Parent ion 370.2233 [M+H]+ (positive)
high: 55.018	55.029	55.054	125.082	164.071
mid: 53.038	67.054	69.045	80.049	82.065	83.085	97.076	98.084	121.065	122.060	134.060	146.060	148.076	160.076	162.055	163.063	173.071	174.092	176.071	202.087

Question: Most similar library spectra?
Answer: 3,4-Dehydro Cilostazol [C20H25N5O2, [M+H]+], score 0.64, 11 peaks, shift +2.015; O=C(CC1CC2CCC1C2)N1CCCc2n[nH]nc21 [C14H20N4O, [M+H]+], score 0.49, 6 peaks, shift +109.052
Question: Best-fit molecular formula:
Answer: C20H27N5O2
Question: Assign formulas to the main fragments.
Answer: 125.082 C5H9N4+, 55.054 C4H7+, 55.018 C3H3O+
Question: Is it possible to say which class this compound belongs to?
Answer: Quinolines and derivatives / Quinolones and derivatives
Question: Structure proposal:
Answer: O=C1CCc2cc(OCCCCc3nnnn3C3CCCCC3)ccc2N1
Question: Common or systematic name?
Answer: cilostazol
Question: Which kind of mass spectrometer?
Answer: Orbitrap ID-X
Question: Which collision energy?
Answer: 60% (normalized)
